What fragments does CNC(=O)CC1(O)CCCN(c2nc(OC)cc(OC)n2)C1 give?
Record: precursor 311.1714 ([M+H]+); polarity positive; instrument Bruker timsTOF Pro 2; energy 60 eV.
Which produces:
69.0454=176
77.0391=261
79.0547=215 C6H7+
82.0292=115 C4H4NO+
83.0247=210
94.0655=255 C6H8N+
95.0731=143 C6H9N+
100.0397=346 C4H6NO2+
110.0606=154 C6H8NO+
121.0763=102
125.0350=185 C5H5N2O2+
135.0919=158 C8H11N2+
139.0506=1000 C6H7N2O2+
154.0625=110 C6H8N3O2+
156.0774=208 C6H10N3O2+
168.0771=397 C7H10N3O2+
191.0704=159
204.0772=201 C10H10N3O2+
218.0926=340 C11H12N3O2+
234.1242=459 C12H16N3O2+
CCS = 168.5
